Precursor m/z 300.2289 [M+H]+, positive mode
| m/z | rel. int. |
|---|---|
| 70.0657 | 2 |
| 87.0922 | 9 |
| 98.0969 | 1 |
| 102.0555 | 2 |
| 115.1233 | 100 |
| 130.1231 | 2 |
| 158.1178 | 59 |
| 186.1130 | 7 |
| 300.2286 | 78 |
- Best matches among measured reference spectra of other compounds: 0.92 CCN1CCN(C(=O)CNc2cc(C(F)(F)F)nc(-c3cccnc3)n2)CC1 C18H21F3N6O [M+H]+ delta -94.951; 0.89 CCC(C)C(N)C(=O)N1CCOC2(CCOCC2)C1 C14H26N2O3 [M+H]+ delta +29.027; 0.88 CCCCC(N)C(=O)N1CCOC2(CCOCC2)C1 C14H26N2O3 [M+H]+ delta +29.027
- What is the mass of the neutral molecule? 299.2209
- Elemental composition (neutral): C15H29N3O3
- Molecular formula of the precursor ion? C15H30N3O3+
- IHD? 3
- Inferred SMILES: COCC(=O)NC(CC(C)C)C(=O)N1CCC(N(C)C)C1
- Instrument: Bruker timsTOF Pro 2
- CE: 20 eV
- CCS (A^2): 173.8
